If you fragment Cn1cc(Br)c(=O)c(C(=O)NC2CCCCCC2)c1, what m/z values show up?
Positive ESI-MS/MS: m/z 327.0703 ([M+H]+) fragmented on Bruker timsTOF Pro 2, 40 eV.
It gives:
tall (> 30 %): [213.9502]
medium (5–30 %): [169.9609 / 212.9664]
short (≤ 5 %): [185.9563 / 230.9772 / 231.9608]
CCS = 172.0
